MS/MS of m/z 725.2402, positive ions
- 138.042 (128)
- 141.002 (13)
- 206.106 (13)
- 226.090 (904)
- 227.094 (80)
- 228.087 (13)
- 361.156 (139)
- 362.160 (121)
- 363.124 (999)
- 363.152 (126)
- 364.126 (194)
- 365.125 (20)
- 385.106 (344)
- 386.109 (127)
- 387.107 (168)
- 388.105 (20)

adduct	[2M+H]+
formula	C15H18N6O3S
precursor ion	C30H37N12O6S2+
smiles	CC(C)(C)C(NS(=O)(=O)c1ccccc1)c1nc(-c2nnc[nH]2)no1
instrument	Bruker timsTOF Pro 2
collision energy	40 eV
ccs	255.2
